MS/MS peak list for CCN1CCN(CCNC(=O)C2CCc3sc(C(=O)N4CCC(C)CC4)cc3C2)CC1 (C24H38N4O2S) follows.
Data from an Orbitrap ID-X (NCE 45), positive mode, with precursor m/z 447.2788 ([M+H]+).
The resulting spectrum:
tall [30-100%]: 115.1224 [C6H15N2+], 126.0908 [C7H12NO+], 234.0580 [C12H12NO2S+], 333.1629 [C18H25N2O2S+], 447.2788 [C24H39N4O2S+]. medium [5-30%]: 83.0849 [C6H11+], 84.0803 [C5H10N+], 112.0989 [C6H12N2+], 139.1223 [C8H15N2+], 141.1381 [C8H17N2+], 236.0740 [C12H14NO2S+], 348.1731 [C18H26N3O2S+].
